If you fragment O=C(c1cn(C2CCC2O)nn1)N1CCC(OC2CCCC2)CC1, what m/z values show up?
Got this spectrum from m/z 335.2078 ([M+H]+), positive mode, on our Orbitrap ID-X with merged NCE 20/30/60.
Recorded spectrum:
# ProductMz|I(rel)
140.0708|100
70.0285|85
249.1350|81
82.0650|46
168.1385|45
335.2082|29
56.0493|25
96.0191|24
